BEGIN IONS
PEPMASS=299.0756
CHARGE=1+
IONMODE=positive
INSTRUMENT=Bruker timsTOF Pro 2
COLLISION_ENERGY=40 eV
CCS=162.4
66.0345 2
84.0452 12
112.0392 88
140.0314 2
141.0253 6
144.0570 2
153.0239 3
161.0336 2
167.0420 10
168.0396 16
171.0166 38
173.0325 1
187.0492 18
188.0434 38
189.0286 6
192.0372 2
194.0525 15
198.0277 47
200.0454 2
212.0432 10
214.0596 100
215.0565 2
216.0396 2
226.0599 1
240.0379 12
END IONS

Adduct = [M+H]+
Formula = C12H9F3N4O2
Smiles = CN1C(=O)CC(Nc2ccc(C(F)(F)F)c(C#N)n2)C1=O
